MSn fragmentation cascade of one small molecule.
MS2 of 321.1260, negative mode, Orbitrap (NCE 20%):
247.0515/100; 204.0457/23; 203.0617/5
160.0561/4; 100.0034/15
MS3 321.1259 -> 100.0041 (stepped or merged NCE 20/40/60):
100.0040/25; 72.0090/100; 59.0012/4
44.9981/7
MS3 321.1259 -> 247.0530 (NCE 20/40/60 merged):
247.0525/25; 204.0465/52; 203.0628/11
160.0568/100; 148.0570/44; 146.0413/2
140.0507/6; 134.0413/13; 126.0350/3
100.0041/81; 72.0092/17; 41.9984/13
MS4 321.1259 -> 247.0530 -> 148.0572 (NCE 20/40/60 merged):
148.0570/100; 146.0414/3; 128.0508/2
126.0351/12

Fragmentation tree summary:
C16H18FN2O4- -(C13H16FNO)-> C3H2NO3-
C16H18FN2O4- -(C4H10O)-> C12H8FN2O3- -(C3HNO3)-> C9H7FN-
ADDUCT: [M-H]-
FORMULA: C16H19FN2O4
SMILES: CC(C)(C)OC(=O)NC(Cc1c[nH]c2ccc(F)cc12)C(=O)O
